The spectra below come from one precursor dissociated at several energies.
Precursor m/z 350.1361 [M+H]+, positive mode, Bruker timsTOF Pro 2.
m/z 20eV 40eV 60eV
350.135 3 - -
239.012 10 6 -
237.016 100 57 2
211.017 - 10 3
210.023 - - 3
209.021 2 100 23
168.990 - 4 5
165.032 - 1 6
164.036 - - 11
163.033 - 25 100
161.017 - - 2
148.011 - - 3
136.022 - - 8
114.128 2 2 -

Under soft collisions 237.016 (C10H9N2OS2+) leads; under hard collisions 163.033 (C8H7N2S+) leads.
{"fragments": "237.016 C10H9N2OS2+, 209.021 C9H9N2S2+, 163.033 C8H7N2S+", "formula": "C17H23N3OS2", "name": "N-cyclohexyl-2-({5,6-dimethylthieno[2,3-d]pyrimidin-4-yl}sulfanyl)-N-methylacetamide", "smiles": "Cc1sc2ncnc(SCC(=O)N(C)C3CCCCC3)c2c1C"}
